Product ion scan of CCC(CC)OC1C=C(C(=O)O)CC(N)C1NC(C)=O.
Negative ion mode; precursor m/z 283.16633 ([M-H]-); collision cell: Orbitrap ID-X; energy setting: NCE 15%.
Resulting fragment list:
strong (>30%): 136.04005 [C7H6NO2-] 151.08723 [C8H11N2O-] 195.07687 [C9H11N2O3-] 224.12842 [C12H18NO3-] 283.16519 [C14H23N2O4-]
medium (5-30%): 58.02956 [C2H4NO-] 178.05048 [C9H8NO3-] 207.10190 [C12H15O3-]
